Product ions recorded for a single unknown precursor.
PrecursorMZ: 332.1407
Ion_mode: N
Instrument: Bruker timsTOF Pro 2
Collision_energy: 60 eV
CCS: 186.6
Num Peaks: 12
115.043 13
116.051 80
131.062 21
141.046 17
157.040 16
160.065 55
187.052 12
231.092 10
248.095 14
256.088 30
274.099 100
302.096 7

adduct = [M-H]-
formula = C20H19N3O2
smiles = CCN1C(=O)CCc2cc(NC(=O)c3cccc4cc[nH]c34)ccc21
name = N-(1-ethyl-2-oxo-1,2,3,4-tetrahydroquinolin-6-yl)-1H-indole-7-carboxamide
